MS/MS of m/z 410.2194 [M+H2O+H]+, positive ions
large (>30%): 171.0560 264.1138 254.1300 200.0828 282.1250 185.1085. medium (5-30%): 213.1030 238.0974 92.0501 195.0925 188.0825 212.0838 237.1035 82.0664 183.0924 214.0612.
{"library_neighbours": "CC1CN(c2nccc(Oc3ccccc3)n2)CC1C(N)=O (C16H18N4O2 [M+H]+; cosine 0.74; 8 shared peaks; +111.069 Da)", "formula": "C22H25N5O2", "fragments": "282.1250 C16H16N3O2+, 264.1138 C16H14N3O+, 254.1300 C15H16N3O+, 238.0974 C14H12N3O+, 213.1030 C13H13N2O+, 185.1085 C12H13N2+, 171.0560 C10H7N2O+, 92.0501 C6H6N+", "smiles": "Cc1ccc(Nc2cccc(C(=O)NC3CC(Cn4ccnc4)CC3O)c2)nc1", "instrument": "Bruker timsTOF Pro 2", "collision_energy": "60 eV", "ccs": "196.6"}
